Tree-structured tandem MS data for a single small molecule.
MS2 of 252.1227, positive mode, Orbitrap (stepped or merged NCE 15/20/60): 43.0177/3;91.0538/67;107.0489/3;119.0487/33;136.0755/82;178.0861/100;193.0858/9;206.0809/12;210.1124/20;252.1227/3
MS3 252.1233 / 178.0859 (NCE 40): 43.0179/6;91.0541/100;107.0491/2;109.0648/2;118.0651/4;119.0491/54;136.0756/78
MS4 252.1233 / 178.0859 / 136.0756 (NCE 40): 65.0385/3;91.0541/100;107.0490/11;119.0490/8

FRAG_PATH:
C13H18NO4+, minus C3H6O2 gives C10H12NO2+, minus C2H2O gives C8H10NO+
Question: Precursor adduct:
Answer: [M+H]+
Question: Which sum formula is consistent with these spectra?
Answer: C13H17NO4
Question: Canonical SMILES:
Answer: CCOC(=O)C(Cc1ccc(O)cc1)NC(C)=O
